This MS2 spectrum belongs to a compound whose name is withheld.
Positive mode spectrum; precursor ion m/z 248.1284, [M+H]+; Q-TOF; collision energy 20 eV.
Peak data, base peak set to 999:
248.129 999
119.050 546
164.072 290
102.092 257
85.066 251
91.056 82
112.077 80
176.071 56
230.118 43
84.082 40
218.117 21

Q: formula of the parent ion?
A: C14H18NO3+
Q: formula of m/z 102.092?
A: C5H12NO+
Q: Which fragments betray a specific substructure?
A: 91.056 = benzyl/tropylium
Q: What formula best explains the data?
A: C14H17NO3
Q: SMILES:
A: O=C(NCC1CCCO1)C1Cc2ccccc2O1
